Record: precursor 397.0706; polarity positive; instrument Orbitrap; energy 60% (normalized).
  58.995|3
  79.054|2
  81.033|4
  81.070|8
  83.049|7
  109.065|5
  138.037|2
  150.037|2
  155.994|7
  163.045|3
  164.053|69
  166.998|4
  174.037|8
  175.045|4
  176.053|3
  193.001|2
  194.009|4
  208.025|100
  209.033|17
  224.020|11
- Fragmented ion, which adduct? [M+H]+
- Deduce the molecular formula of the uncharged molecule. C17H20N2O3S3
- Annotate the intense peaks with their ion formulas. 224.020 C10H10NOS2+, 209.033 C10H11NS2+, 208.025 C10H10NS2+, 155.994 C6H6NS2+, 109.065 C7H9O+, 83.049 C5H7O+, 81.070 C6H9+, 81.033 C5H5O+
- Structure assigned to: 5-(4,5-dimethyl-1,3-thiazol-2-yl)-N-[1-(furan-2-yl)propan-2-yl]-2-methylthiophene-3-sulfonamide
- Give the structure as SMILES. Cc1nc(-c2cc(S(=O)(=O)NC(C)Cc3ccco3)c(C)s2)sc1C
